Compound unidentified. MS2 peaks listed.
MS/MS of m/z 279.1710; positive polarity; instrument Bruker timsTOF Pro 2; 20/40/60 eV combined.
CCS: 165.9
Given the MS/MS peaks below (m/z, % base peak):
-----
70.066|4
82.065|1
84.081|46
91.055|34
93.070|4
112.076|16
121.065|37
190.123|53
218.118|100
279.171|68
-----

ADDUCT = [M+H]+
FORMULA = C15H22N2O3
SMILES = O=C(COc1ccccc1CNCCO)N1CCCC1
NAME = 2-(2-{[(2-hydroxyethyl)amino]methyl}phenoxy)-1-(pyrrolidin-1-yl)ethan-1-one
